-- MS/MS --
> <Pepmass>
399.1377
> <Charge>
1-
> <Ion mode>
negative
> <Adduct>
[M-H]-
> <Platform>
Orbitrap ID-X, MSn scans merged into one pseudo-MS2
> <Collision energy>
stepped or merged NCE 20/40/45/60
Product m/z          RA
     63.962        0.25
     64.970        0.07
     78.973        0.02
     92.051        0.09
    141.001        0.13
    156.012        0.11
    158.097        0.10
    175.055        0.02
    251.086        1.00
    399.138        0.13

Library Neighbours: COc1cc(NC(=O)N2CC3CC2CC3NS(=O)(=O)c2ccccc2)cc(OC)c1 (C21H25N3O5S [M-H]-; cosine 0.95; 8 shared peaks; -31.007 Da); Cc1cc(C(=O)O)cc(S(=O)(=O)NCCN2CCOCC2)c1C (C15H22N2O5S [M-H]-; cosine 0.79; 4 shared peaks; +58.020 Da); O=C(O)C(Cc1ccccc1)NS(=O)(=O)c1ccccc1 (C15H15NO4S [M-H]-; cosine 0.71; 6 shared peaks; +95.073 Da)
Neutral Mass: 400.1457
Formula: C21H24N2O4S
Fragments: 251.086 C12H15N2O2S-, 158.097 C11H12N-, 156.012 C6H6NO2S-, 141.001 C6H5O2S-, 63.962 O2S-
Smiles: COc1cccc(CC(=O)N2CC3CC2CC3NS(=O)(=O)c2ccccc2)c1
